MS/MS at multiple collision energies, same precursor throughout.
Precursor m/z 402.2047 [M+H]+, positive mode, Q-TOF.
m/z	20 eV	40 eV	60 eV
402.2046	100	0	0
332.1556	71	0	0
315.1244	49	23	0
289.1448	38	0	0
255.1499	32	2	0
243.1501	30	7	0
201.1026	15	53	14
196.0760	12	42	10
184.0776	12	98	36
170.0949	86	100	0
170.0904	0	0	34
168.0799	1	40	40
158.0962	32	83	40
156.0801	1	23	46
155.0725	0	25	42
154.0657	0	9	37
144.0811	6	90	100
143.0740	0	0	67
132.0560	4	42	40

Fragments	132.0560 C7H6N3+
Formula	C22H23N7O
Smiles	Cc1c(C(=O)NC(C)C)nnn1-c1cccc2c1CCN(c1ccc(C#N)cn1)C2
